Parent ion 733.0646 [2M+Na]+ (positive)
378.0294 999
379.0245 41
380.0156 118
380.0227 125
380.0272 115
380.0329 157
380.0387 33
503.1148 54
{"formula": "C14H14ClN3O4S", "precursor_ion": "C28H28Cl2N6NaO8S2+", "instrument": "Bruker timsTOF Pro 2", "collision_energy": "20 eV"}
